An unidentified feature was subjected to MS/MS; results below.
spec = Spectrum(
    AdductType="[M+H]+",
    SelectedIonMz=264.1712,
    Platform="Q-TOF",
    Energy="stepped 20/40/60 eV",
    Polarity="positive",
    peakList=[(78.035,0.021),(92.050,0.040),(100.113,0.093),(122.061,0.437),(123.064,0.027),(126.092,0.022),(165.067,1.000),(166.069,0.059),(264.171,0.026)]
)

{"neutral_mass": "263.1634", "fragments": "165.067 C8H9N2O2+, 122.061 C7H8NO+, 100.113 C6H14N+", "formula": "C14H21N3O2", "groups": "methoxy; urea; pyridine", "smiles": "COc1ccnc(CNC(=O)N2CCCCCC2)c1"}
